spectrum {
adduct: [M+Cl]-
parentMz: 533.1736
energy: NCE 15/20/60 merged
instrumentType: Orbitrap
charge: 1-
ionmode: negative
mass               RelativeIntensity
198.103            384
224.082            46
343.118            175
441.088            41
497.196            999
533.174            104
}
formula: C32H26N4O2
class: Benzenoids > Benzene and substituted derivatives > Anilides
name: Conivaptan
smiles: Cc1nc2c([nH]1)CCN(C(=O)c1ccc(NC(=O)c3ccccc3-c3ccccc3)cc1)c1ccccc1-2
